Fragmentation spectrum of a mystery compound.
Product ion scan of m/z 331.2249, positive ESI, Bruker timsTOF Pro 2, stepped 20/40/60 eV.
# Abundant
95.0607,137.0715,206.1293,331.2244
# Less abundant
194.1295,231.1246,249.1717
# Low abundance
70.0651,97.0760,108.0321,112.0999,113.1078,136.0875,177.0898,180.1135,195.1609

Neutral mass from [M+H]+: 331.2249 - 1.0073 = 330.2176 Da.
10 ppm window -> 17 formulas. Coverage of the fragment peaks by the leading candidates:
C14H27FN6O2 -1.0 ppm, 52%
C9H28ClFN10 +1.6 ppm, 67%
C17H26N6O +2.5 ppm, 100%
Going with C17H26N6O here - most fragments fit it, +2.5 ppm off, RDBE 8.
Identify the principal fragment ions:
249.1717 C13H21N4O+, loss of C4H6N2
231.1246 C12H15N4O+, loss of C5H12N2
206.1293 C11H16N3O+, loss of C6H11N3
194.1295 C10H16N3O+, loss of C7H11N3
137.0715 C7H9N2O+, loss of C10H18N4
95.0607 C5H7N2+, loss of C12H20N4O
All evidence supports C17H26N6O with the connectivity CCCc1cc(C(=O)N2CCCN(Cc3nccn3C)CC2)[nH]n1.
